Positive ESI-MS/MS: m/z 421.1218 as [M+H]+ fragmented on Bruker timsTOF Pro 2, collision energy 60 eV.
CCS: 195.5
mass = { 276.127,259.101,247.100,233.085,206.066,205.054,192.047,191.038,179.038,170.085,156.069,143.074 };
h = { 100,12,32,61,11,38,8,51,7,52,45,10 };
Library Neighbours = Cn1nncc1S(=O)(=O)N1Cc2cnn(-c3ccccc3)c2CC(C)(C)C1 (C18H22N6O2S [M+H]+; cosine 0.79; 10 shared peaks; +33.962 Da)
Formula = C18H21ClN6O2S
Precursor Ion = C18H22ClN6O2S+
Smiles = Cn1nncc1S(=O)(=O)N1Cc2cnn(-c3ccccc3Cl)c2CC(C)(C)C1
